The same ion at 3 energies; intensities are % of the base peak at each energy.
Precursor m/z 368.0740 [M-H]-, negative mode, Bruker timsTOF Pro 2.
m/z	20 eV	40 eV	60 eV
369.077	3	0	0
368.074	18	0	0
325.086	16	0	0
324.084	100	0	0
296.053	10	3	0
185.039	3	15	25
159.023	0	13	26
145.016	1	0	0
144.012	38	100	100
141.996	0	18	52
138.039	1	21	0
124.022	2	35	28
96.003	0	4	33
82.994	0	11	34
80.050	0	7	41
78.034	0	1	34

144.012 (C5H6NO2S-) becomes the base peak at high energy, while 324.084 (C14H18N3O2S2-) holds that role at low energy.
Determine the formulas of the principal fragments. 324.084 C14H18N3O2S2-; 296.053 C12H14N3O2S2-; 185.039 C7H9N2O2S-; 159.023 C5H7N2O2S-; 144.012 C5H6NO2S-; 141.996 C5H4NO2S-; 138.039 C7H8NS-; 124.022 C6H6NS-. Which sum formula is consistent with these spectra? C15H19N3O4S2. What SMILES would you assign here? Cn1cc(S(=O)(=O)N2CCN(Cc3cccs3)CC2)cc1C(=O)O.
